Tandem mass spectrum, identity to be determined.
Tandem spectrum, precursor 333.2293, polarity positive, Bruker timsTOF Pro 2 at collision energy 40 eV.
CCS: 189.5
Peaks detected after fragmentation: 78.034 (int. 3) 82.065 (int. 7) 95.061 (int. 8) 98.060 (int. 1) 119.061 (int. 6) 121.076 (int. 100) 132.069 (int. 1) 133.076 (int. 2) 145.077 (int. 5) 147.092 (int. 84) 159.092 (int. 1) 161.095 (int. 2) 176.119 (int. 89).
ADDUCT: [M+H]+
FORMULA: C18H28N4O2
SMILES: CC1(NC(=O)CCN2CCN(c3ccccn3)CC2)CCOCC1
